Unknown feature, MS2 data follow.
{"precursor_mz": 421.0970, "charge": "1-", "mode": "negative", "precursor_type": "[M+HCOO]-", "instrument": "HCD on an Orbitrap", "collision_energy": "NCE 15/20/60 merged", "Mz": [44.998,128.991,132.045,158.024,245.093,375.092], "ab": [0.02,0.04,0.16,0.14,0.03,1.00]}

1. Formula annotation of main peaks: 375.092 C19H17ClFN2O3-
2. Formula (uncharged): C19H18ClFN2O3
3. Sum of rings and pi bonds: 11
4. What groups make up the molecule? amide, benzene ring, morpholine, aryl fluoride, aryl chloride
5. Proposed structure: O=C(Nc1ccc(CC(=O)N2CCOCC2)cc1)c1ccc(F)cc1Cl
